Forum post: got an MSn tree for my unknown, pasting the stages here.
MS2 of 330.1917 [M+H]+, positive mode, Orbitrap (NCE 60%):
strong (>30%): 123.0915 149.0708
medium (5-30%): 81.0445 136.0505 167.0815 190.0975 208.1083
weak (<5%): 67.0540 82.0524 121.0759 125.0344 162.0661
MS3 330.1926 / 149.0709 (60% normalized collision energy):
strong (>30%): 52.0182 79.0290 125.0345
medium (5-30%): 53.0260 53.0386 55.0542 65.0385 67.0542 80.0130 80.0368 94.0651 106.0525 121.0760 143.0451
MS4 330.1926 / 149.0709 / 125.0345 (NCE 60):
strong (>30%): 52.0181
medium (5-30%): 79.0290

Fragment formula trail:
C17H24N5O2+, minus C9H15N3O gives C8H9N2O+
1. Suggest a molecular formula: C17H23N5O2
2. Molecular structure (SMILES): n1cc(C(=O)Nc2cc(C3CCCOC3)nn2C)n2c1CCCC2
